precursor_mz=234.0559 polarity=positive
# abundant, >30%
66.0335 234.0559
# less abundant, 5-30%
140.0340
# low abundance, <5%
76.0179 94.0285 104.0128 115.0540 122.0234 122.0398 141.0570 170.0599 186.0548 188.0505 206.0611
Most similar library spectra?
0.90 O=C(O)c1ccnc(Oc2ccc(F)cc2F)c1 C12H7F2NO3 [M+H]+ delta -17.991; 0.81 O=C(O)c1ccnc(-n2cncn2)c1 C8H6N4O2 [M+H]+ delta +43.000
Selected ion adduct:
[M+H]+
exact_mass_neutral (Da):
233.0488
Chemical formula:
C12H8FNO3
NEUTRAL_LOSSES:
CH2O2 (formic acid (or H2O + CO)) to 188.0505
Identify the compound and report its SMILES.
O=C(O)c1ccnc(Oc2ccccc2F)c1
MS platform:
Orbitrap ID-X
Energy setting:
merged NCE 20/45/60
